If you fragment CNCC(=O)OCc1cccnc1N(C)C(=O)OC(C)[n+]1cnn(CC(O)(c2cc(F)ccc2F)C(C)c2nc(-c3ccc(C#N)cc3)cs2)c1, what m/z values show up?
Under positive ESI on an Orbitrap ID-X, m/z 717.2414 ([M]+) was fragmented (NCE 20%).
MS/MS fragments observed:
strong (>30%): 121.0759 [C7H9N2+] 165.0658 [C8H9N2O2+]
medium (5-30%): 236.1029 [C11H14N3O3+]
